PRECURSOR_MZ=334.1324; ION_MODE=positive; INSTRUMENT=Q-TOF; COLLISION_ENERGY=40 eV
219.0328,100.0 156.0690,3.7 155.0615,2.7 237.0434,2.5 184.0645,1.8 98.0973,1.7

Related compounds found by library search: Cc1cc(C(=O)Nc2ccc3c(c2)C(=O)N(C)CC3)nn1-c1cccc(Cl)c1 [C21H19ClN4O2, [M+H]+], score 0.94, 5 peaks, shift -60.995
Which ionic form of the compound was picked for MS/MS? [M+H]+
Neutral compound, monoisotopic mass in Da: 333.1244
What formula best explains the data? C17H20ClN3O2
Which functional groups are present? amide; alcohol; benzene ring; piperidine; pyrazole; aryl chloride
Elucidated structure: Cc1cc(C(=O)N2CC(O)CCC2C)nn1-c1cccc(Cl)c1
What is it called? rac-(3R,6R)-1-[1-(3-chlorophenyl)-5-methyl-1H-pyrazole-3-carbonyl]-6-methylpiperidin-3-ol
